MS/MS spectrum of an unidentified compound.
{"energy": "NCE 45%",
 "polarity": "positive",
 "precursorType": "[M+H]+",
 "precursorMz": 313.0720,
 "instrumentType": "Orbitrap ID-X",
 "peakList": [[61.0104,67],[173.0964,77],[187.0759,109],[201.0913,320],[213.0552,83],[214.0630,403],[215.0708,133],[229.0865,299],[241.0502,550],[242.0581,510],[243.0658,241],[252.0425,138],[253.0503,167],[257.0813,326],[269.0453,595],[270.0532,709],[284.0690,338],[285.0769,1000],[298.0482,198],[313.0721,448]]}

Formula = C17H12O6
Name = AFLATOXIN B1
Smiles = COc1cc2c(c3oc(=O)c4c(c13)CCC4=O)C1C=COC1O2
